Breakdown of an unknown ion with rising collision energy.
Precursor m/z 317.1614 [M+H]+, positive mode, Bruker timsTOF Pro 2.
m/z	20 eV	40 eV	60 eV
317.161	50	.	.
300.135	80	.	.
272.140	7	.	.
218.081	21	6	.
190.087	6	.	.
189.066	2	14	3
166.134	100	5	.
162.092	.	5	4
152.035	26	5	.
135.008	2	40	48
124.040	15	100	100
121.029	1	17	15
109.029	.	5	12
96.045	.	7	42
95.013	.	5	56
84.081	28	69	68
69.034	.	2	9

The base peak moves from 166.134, C9H16N3+, at the lowest energy to 124.040, C6H6NO2+, at the highest.
Question: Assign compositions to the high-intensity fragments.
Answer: 300.135 C16H18N3O3+, 218.081 C12H12NO3+, 189.066 C10H9N2O2+, 166.134 C9H16N3+, 152.035 C7H6NO3+, 135.008 C7H3O3+, 124.040 C6H6NO2+, 121.029 C7H5O2+
Question: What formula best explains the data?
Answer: C16H20N4O3
Question: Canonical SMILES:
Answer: Cc1cnn(C2CCCN(C(=O)c3ccoc3CC(N)=O)C2)c1
